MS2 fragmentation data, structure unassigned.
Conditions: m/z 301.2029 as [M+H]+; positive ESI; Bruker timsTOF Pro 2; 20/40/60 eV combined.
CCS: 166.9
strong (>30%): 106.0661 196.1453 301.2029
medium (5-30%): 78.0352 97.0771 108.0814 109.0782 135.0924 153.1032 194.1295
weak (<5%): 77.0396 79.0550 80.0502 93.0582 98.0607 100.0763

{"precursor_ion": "C17H25N4O+", "fragments": "196.1453 C10H18N3O+; 153.1032 C8H13N2O+; 135.0924 C8H11N2+; 108.0814 C7H10N+; 106.0661 C7H8N+", "diagnostic_ions": "100.0763 = methylene-morpholinium", "formula": "C17H24N4O", "rdbe": "8", "groups": "tertiary amine; pyridine; morpholine; pyrazole", "name": "2-[(3,5-dimethyl-1H-pyrazol-1-yl)methyl]-4-[1-(pyridin-3-yl)ethyl]morpholine", "smiles": "Cc1cc(C)nn1CC1CN(C(C)c2cccnc2)CCO1"}
